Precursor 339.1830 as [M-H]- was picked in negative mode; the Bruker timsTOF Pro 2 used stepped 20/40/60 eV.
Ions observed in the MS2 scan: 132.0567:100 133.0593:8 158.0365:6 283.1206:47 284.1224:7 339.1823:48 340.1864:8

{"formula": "C19H24N4O2", "smiles": "c1ccc2nc(NC(=O)CCc3c(C)noc3C)n(C(C)(C)C)c2c1"}
